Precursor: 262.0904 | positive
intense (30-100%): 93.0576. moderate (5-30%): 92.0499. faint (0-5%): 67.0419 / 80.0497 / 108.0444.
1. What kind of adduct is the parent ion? [M+H]+
2. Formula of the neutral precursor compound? C14H15NO2S
3. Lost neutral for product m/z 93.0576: C8H9O2S
4. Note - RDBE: 8
5. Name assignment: 4-[(3,4-dimethylbenzenesulfonyl)methyl]pyridine
6. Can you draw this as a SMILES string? c1(S(=O)(=O)Cc2ccncc2)ccc(C)c(C)c1
7. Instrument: Bruker timsTOF Pro 2
8. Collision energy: 40 eV
9. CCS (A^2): 166.0
